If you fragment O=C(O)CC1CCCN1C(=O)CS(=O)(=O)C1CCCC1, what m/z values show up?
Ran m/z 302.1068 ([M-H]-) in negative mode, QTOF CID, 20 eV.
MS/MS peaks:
128.071 9 C6H10NO2-
147.050 5 C6H11O2S-
173.028 100 C7H9O3S-
258.116 3 C12H20NO3S-
302.108 6 C13H20NO5S-
